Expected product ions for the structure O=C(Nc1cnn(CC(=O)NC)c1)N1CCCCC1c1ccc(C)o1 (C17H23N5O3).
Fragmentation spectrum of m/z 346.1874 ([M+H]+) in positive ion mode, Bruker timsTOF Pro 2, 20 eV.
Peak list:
**high [30-100%]** 149.096 [C10H13O+]
**mid [5-30%]** 198.100 [C7H12N5O2+]; 181.070
**low [0-5%]** 166.125; 181.077; 151.097 [C7H11N4+]; 150.105; 163.062 [C7H7N4O+]; 155.096; 155.092 [C6H11N4O+]; 264.144 [C12H18N5O2+]
Ion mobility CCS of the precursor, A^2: 200.0
